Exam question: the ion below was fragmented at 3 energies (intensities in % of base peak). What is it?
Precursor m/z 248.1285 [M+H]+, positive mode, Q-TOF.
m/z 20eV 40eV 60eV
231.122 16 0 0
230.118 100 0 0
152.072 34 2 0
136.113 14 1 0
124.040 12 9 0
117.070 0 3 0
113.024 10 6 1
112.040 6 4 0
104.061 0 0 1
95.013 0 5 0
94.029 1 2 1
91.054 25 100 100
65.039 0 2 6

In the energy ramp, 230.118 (C14H16NO2+) starts as the base peak and 91.054 (C7H7+) ends as it.
Note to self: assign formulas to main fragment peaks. 230.118 C14H16NO2+; 152.072 C8H10NO2+; 136.113 C9H14N+; 124.040 C6H6NO2+; 113.024 C5H5O3+; 91.054 C7H7+. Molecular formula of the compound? C14H17NO3. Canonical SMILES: O=C(O)C1CC1C(=O)NCCCc1ccccc1. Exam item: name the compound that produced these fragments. 2-[(3-phenylpropyl)carbamoyl]cyclopropane-1-carboxylic acid.
